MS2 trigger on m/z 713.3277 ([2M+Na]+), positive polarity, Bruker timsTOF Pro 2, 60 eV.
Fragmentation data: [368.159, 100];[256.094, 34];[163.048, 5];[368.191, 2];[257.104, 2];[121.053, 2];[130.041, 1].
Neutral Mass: 345.1689
Formula: C18H23N3O4
Fragments: 368.159 C18H23N3NaO4+; 256.094 C13H15NNaO3+; 163.048 C6H8N2NaO2+
Rdbe: 9
Groups: amide; benzene ring; morpholine
Smiles: Cc1ccc(OCC(=O)N2CCOC(c3noc(C(C)C)n3)C2)cc1
Name: 2-(4-methylphenoxy)-1-{2-[5-(propan-2-yl)-1,2,4-oxadiazol-3-yl]morpholin-4-yl}ethan-1-one
